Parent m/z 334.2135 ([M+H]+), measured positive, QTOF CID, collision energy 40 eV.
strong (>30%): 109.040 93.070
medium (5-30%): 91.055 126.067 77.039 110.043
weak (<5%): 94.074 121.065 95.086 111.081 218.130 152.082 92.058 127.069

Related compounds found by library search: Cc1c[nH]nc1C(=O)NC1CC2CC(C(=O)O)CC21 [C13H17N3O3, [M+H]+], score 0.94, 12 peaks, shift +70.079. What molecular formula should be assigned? C18H27N3O3. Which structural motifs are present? carboxylic acid; amide; pyrazole. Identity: 6-[3-methyl-1-(pentan-3-yl)-1H-pyrazole-5-amido]bicyclo[3.2.0]heptane-3-carboxylic acid. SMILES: CCC(CC)n1nc(C)cc1C(=O)NC1CC2CC(C(=O)O)CC21.
